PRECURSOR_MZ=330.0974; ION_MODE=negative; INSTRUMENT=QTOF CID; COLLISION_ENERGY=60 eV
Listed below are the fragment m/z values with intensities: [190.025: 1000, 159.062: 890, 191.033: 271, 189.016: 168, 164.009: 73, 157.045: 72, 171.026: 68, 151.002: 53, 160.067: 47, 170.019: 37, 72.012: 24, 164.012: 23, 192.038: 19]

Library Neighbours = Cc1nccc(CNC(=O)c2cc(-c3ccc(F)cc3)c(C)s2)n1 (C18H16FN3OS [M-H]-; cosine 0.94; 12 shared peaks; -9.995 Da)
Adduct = [M-H]-
Neutral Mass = 331.1042
Formula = C18H18FNO2S
Fragments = 191.033 C11H8FS-, 190.025 C11H7FS-, 189.016 C11H6FS-, 170.019 C11H6S-
Smiles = Cc1sc(C(=O)NC2C=CC(CO)C2)cc1-c1ccc(F)cc1
